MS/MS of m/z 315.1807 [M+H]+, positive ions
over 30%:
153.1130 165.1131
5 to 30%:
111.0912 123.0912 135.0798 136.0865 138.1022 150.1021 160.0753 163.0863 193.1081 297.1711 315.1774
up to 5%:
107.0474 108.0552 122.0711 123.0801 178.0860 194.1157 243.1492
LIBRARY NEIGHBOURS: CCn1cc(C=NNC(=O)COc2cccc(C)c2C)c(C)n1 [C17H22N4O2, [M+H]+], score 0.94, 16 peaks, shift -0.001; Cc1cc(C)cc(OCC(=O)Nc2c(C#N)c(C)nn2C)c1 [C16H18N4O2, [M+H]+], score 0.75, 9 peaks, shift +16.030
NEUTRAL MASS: 314.1743
FORMULA: C17H22N4O2
SMILES: c1(OCC(=O)NN=Cc2cnn(CC)c2C)cc(C)cc(C)c1
INSTRUMENT: Orbitrap ID-X
COLLISION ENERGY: NCE 30%
